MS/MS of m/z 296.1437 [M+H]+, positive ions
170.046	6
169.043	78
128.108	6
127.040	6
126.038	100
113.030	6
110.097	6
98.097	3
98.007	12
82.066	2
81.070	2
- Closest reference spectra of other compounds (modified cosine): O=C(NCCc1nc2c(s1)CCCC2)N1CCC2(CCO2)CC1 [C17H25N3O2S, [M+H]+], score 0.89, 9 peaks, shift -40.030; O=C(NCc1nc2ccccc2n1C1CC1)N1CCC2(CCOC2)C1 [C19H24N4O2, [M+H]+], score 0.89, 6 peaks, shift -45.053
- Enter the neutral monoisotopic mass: 295.1354
- Formula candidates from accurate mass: C22H17N (+1.1 ppm), C14H21N3O2S (+3.3 ppm), C9H22ClN7S (+6.2 ppm), C9H19F2N7S (-9.0 ppm), C11H17N7O3 (-9.7 ppm); 23 CHNOPSFCl formulas within 10 ppm
- Anyone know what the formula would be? C14H21N3O2S
- Write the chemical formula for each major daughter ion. 169.043 C7H9N2OS+, 126.038 C6H8NS+, 98.007 C4H4NS+
- Best-matching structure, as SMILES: CC(CNC(=O)N1CCC2(CCO2)CC1)c1nccs1
- Instrument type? Bruker timsTOF Pro 2
- Energy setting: 40 eV
- Collision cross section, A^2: 170.9
